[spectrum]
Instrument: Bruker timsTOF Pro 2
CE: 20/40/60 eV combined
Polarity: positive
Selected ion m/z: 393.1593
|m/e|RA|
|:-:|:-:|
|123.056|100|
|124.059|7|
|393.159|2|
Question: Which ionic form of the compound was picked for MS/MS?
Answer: [M+H]+
Question: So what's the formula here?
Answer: C18H24N4O4S
Question: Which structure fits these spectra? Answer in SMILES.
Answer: CCOc1ccc(S(=O)(=O)N2CCN(C(=O)c3cnn(C)c3C)CC2)cc1
